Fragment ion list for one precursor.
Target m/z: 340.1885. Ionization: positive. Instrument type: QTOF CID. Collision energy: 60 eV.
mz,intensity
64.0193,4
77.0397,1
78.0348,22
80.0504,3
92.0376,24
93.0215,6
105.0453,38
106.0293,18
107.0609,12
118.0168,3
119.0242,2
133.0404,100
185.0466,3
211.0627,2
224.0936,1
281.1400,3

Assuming [M+H]+, what neutral mass results? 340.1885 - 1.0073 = 339.1812 Da.
34 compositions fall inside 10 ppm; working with C17H21N7O (+1.4 ppm; RDBE 11).
Consistent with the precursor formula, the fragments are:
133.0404 C7H5N2O+, loss of C10H17N5
107.0609 C6H7N2+, loss of C11H15N5O
105.0453 C6H5N2+, loss of C11H17N5O
92.0376 C5H4N2+, loss of C12H18N5O
78.0348 C5H4N+, loss of C12H18N6O
Match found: C17H21N7O / Cn1nnc2cc(C(=O)Nc3cc(C4CCCCCC4)[nH]n3)cnc21
